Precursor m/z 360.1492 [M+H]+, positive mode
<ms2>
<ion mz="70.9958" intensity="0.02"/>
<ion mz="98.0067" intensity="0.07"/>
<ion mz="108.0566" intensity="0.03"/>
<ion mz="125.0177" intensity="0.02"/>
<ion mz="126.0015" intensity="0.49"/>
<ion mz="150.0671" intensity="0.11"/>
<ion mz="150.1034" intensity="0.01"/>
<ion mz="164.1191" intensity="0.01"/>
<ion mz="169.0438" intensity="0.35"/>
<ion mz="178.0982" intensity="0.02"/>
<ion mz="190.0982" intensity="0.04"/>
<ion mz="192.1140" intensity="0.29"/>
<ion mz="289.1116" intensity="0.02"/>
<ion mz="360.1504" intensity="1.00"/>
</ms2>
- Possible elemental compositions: C17H21N5O2S (+0.9 ppm), C19H22ClN3O2 (+5.2 ppm), C13H27ClFN3O3S (-7.4 ppm), C14H17N9O3 (-9.8 ppm); 71 CHNOPSFCl formulas within 10 ppm
- Which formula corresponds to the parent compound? C17H21N5O2S
- Annotate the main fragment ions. 192.1140 C10H14N3O+; 190.0982 C10H12N3O+; 169.0438 C7H9N2OS+; 150.0671 C7H8N3O+; 126.0015 C5H4NOS+; 98.0067 C4H4NS+
- Proposed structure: Cc1ncsc1C(=O)N1CCOC(c2ccnc(N3CCCC3)n2)C1
- Which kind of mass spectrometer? Bruker timsTOF Pro 2
- Collision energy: stepped 20/40/60 eV
- Collision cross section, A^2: 185.2
